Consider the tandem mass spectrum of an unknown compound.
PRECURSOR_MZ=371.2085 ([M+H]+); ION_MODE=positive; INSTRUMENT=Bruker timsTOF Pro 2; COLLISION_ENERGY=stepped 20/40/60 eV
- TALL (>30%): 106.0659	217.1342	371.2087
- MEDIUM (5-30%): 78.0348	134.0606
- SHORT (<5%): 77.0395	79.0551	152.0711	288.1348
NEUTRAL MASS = 370.2005
FRAGMENTS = 217.1342 C13H17N2O+; 134.0606 C8H8NO+; 106.0659 C7H8N+; 78.0348 C5H4N+
FORMULA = C20H26N4O3
NAME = 3-ethyl-2-{2-[5-(oxan-4-yl)-1,3,4-oxadiazol-2-yl]piperidine-1-carbonyl}pyridine
SMILES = n1nc(C2CCOCC2)oc1C1CCCCN1C(=O)c1ncccc1CC
